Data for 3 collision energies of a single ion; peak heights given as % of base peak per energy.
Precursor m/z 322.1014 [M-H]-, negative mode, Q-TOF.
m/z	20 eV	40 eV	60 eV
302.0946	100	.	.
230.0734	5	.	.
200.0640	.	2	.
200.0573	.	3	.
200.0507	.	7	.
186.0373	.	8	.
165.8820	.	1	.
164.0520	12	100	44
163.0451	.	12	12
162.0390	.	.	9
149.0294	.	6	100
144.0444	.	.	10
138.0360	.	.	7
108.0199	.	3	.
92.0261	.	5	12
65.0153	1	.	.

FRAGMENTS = 302.0946 C15H13FN3O3-; 164.0520 C9H7FNO-; 144.0444 C9H6NO-
FORMULA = C15H15F2N3O3
SMILES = CCOC(=O)c1cc(NC(=O)C(C)c2c(F)cccc2F)[nH]n1
NAME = ethyl 5-[2-(2,6-difluorophenyl)propanamido]-1H-pyrazole-3-carboxylate
